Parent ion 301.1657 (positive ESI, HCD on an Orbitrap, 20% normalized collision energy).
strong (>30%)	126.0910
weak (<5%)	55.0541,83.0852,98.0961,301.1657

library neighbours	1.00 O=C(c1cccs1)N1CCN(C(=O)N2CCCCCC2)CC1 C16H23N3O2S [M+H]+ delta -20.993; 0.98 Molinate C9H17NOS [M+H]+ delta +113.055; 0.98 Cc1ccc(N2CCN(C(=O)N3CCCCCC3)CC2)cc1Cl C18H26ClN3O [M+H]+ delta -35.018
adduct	[M+H]+
formula	C16H20N4O2
smiles	O=C(NCc1nc(-c2ccccc2)no1)N1CCCCCC1
